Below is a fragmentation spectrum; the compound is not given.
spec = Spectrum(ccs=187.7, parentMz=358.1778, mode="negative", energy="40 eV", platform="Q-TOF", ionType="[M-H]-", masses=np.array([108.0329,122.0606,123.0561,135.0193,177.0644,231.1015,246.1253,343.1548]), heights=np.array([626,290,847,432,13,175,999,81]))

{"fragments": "343.1548 C18H21N3O4-, 246.1253 C13H16N3O2-, 135.0193 C6H3N2O2-, 123.0561 C6H7N2O-, 122.0606 C7H8NO-, 108.0329 C5H4N2O-", "neutral_losses": "CH3 (a methyl radical) to 343.1548", "formula": "C19H25N3O4", "name": "N-(6-methoxypyridin-3-yl)-7-(oxane-4-carbonyl)-7-azabicyclo[2.2.1]heptane-2-carboxamide", "smiles": "COc1ccc(NC(=O)C2CC3CCC2N3C(=O)C2CCOCC2)cn1"}
